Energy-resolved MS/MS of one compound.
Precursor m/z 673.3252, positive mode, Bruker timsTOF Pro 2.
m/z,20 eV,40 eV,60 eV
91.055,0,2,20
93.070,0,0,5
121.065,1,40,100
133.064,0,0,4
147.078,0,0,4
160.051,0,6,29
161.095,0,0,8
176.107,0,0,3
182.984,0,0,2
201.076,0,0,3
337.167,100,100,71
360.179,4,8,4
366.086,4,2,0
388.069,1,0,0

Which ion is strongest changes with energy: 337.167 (C19H21N4O2+) at the low end, 121.065 (C8H9O+) at the high end.
{"adduct": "[2M+H]+", "fragments": "337.167 C19H21N4O2+, 160.051 C8H6N3O+, 121.065 C8H9O+, 91.055 C7H7+", "formula": "C19H20N4O2", "smiles": "COc1ccccc1CN(C(=O)c1cnc2c(c1)ncn2C)C1CC1"}
